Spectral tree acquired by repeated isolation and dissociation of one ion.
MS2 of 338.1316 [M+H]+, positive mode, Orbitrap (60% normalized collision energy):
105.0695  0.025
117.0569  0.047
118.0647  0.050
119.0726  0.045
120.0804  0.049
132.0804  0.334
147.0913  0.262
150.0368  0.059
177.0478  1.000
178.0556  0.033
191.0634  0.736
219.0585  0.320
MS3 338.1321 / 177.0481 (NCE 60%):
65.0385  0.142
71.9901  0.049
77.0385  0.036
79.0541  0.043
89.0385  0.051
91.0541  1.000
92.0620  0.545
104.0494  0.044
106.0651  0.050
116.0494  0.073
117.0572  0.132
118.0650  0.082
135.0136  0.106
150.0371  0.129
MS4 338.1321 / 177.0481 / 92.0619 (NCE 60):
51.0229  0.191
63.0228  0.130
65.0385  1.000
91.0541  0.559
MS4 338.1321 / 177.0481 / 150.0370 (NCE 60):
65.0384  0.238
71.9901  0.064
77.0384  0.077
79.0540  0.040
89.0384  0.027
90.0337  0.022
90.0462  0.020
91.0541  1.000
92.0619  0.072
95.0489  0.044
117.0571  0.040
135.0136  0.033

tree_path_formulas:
C19H20N3OS+, minus C10H11NO gives C9H9N2S+, minus C2HN2S gives C7H8+
C19H20N3OS+, minus C10H11NO gives C9H9N2S+, minus CHN gives C8H8NS+
{"formula": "C19H19N3OS", "smiles": "Cc1cc2nc(SCC(=O)N3CCc4ccccc43)[nH]c2cc1C", "name": "2-(2,3-dihydro-1H-indol-1-yl)-2-oxoethyl 5,6-dimethyl-1H-benzimidazol-2-yl sulfide"}
